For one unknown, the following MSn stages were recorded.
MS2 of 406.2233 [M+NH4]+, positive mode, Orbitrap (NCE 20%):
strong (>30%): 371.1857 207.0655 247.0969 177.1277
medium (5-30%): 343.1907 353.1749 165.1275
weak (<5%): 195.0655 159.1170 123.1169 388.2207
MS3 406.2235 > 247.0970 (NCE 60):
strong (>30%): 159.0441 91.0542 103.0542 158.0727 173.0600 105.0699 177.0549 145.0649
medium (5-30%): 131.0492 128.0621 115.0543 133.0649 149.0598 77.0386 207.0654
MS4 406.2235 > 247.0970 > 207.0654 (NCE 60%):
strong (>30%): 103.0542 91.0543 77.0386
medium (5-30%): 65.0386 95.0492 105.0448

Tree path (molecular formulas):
C22H32NO6+ -(C8H17NO2)-> C14H15O4+ -(C3H4)-> C11H11O4+
formula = C22H28O6
smiles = COc1c(C)c2c(c(O)c1CC=C(C)CCC=C(C)CCC(=O)O)C(=O)OC2
name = Mycophenolic acid IV
